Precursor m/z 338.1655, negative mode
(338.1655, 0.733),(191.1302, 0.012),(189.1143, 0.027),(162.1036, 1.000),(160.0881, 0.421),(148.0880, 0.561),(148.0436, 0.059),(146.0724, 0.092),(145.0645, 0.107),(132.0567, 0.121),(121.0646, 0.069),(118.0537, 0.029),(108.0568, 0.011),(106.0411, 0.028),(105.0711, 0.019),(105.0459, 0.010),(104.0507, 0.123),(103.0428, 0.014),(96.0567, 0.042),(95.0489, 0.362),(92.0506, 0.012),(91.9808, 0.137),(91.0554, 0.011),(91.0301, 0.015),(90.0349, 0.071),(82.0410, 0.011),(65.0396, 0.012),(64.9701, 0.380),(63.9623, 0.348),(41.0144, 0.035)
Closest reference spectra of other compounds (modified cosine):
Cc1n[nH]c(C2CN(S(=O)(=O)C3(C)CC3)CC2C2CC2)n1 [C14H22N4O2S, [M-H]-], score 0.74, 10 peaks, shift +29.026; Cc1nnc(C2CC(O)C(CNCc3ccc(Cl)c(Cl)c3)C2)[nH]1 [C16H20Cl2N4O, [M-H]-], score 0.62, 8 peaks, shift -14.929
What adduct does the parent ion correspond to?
[M-H]-
Computed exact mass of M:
339.1729
Chemical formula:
C15H25N5O2S
Exercise: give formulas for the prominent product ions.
162.1036 C9H12N3-, 160.0881 C9H10N3-, 148.0880 C8H10N3-
Structure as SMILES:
Cc1nc(C2CN(S(=O)(=O)N3CCCCC3)CC2C2CC2)n[nH]1
Which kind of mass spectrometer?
Orbitrap ID-X, MSn scans merged into one pseudo-MS2
Energy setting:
merged NCE 20/40/45/60
